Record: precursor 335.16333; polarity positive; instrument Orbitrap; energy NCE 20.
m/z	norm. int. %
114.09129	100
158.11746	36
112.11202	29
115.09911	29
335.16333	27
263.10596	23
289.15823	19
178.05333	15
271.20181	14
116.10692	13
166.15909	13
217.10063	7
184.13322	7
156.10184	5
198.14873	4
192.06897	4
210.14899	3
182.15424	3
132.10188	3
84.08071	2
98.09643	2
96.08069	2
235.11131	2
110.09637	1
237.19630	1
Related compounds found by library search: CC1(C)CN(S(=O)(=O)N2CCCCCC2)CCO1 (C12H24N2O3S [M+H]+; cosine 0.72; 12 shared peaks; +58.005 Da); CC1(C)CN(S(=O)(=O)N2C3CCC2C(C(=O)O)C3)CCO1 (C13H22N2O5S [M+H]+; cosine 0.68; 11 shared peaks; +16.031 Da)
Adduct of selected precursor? [M+H]+
Elemental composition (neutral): C14H26N2O5S
Putative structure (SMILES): CC1(C)CCN(S(=O)(=O)N2CCOC(C)(C)C2)C(C(=O)O)C1
